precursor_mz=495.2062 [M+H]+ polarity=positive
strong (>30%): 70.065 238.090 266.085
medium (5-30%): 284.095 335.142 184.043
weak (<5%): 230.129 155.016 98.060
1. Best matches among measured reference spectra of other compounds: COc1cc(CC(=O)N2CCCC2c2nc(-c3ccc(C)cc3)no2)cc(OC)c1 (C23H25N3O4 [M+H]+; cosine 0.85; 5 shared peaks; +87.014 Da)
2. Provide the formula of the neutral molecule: C26H30N4O4S
3. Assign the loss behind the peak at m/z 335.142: C9H8N2O
4. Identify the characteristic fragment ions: 70.065 = pyrrolinium (proline/pyrrolidine immonium)
5. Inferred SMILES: Cc1ccc(S(=O)(=O)N2CCCC(C(=O)N3CCCC3c3nc(-c4ccccc4C)no3)C2)cc1
6. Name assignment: 1-(4-METHYLBENZENESULFONYL)-3-{2-[3-(2-METHYLPHENYL)-1,2,4-OXADIAZOL-5-YL]PYRROLIDINE-1-CARBONYL}PIPERIDINE
7. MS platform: Orbitrap ID-X
8. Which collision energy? NCE 30
